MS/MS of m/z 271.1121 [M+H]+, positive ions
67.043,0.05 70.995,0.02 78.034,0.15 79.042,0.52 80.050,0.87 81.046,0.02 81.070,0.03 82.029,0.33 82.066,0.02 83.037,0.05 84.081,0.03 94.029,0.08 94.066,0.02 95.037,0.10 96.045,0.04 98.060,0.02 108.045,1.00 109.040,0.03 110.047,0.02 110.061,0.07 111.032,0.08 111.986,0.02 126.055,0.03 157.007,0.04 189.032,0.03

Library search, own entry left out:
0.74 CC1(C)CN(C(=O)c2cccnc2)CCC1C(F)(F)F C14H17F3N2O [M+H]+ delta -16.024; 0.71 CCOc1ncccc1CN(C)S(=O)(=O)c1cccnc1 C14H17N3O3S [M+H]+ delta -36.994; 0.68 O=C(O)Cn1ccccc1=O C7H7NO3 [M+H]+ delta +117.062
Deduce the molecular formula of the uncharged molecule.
C12H18N2O3S
Peak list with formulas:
108.045 C6H6NO+; 80.050 C5H6N+; 79.042 C5H5N+
Annotation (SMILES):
O=S(=O)(c1cnccc1OC)N1CCCC1(C)C
Which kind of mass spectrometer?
Bruker timsTOF Pro 2
Collision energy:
60 eV
CCS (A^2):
160.5
